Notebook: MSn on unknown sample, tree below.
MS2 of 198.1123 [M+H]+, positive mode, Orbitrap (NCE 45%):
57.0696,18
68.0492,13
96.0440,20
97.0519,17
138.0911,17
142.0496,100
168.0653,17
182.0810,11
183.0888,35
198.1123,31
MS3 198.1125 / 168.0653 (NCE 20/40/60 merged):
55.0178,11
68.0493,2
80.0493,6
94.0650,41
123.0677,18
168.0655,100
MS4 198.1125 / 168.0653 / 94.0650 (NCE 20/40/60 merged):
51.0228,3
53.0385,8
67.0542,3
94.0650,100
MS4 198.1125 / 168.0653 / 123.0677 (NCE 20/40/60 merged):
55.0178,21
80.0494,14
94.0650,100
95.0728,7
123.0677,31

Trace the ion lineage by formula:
C10H16NO3+, minus C2H6 gives C8H10NO3+, minus C2H2O3 gives C6H8N+
C10H16NO3+, minus C2H6 gives C8H10NO3+, minus CHO2 gives C7H9NO+
Best-fit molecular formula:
C10H15NO3
Tentative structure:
Cc1nc(C(C)(C)C)oc1CC(=O)O
What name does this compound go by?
2-(2-tert-butyl-4-methyl-1,3-oxazol-5-yl)acetic acid
